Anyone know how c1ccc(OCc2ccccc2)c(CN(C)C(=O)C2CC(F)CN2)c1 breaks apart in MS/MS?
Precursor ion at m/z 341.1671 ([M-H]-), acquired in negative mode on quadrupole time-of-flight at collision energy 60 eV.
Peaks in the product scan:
97.041 [100.0%] "C4H5N2O-" / 125.072 [70.8%] "C6H9N2O-" / 123.056 [37.0%] "C6H7N2O-" / 82.018 [14.6%] "C3H2N2O-" / 66.035 [10.6%] "C4H4N-" / 196.090 [8.2%] / 96.046 [5.3%] "C5H6NO-" / 67.031 [4.2%]
Ion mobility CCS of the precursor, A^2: 182.5
